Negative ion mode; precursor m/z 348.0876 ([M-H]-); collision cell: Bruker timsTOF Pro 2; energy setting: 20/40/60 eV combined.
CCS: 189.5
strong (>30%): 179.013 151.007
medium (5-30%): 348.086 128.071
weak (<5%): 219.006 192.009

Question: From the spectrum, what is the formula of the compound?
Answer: C15H16ClN5O3
Question: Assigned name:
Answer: 1-{2-[5-(4-chlorophenyl)-2H-1,2,3,4-tetrazol-2-yl]acetyl}piperidine-2-carboxylic acid
Question: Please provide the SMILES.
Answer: O=C(O)C1CCCCN1C(=O)Cn1nnc(-c2ccc(Cl)cc2)n1
